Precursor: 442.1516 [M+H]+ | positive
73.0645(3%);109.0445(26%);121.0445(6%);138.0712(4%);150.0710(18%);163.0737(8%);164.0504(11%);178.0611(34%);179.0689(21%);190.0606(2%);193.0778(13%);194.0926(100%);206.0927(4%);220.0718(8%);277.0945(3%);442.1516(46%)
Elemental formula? C21H20FN5O5. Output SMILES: COc1cc2nc(NC(=O)CN3C(=O)NC(C)(c4ccc(F)cc4)C3=O)[nH]c2cc1OC. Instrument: Orbitrap ID-X. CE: NCE 20/45/60 merged.
